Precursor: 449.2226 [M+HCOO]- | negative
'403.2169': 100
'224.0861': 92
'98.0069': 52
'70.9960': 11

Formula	C21H32N4O2S
Groups	amide; urea; piperidine; thiazole
Smiles	Cc1ncsc1C(=O)NC1CCN(C(=O)NC2CCC3CCCCC3C2)CC1
Instrument	Bruker timsTOF Pro 2
Collision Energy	20/40/60 eV combined
Ccs	288.8
